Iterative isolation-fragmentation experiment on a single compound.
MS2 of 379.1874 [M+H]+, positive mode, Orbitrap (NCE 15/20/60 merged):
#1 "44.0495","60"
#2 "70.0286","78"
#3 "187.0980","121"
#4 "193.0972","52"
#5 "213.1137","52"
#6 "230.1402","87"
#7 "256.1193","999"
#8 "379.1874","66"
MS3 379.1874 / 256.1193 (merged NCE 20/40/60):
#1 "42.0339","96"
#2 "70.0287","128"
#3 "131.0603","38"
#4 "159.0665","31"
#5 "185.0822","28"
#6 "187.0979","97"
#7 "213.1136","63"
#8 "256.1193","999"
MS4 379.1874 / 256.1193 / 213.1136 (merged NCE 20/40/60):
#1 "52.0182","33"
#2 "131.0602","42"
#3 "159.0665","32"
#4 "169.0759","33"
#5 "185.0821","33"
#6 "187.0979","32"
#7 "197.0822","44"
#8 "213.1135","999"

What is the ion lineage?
C20H23N6O2+, minus C7H9NO gives C13H14N5O+, minus CHNO gives C12H13N4+
- Empirical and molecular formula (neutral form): C20H22N6O2
- Which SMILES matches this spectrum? COc1ccccc1NC(=O)NCCn1nc(-c2cnccn2)cc1C1CC1
